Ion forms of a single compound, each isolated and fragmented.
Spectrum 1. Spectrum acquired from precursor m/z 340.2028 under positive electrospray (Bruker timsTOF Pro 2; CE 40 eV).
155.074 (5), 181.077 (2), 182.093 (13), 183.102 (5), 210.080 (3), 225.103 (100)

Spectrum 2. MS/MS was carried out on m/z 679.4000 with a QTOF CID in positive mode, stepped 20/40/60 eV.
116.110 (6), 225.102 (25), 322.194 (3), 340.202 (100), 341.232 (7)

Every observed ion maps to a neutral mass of 339.1955 from 340.2028 as [M+H]+; 339.1964 from 679.4000 as [2M+H]+.
Question: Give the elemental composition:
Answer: C20H25N3O2
Question: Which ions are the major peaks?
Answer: from the [2M+H]+ precursor, 340.202 C20H26N3O2+; 322.194 C20H24N3O+; 225.102 C14H13N2O+
Question: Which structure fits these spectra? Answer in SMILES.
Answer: CC(NC(=O)N(C)CC1(CO)CC1)c1ccc(-c2ccncc2)cc1
